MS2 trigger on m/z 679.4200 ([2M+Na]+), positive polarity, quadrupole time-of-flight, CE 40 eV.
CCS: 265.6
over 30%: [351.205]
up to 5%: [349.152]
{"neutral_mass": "328.2151", "formula": "C20H28N2O2", "precursor_ion": "C40H56N4NaO4+", "fragments": "351.205 C20H28N2NaO2+"}
